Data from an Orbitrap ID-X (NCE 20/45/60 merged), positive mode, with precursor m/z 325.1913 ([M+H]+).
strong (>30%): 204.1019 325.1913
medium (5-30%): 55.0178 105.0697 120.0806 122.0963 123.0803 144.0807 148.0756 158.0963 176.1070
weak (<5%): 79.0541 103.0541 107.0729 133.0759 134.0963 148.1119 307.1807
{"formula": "C20H24N2O2", "precursor_ion": "C20H25N2O2+", "fragments": "204.1019 C12H14NO2+; 122.0963 C8H12N+; 105.0697 C8H9+", "smiles": "Cc1cc(C)cc(NC(=O)CCC(=O)Nc2cc(C)cc(C)c2)c1"}
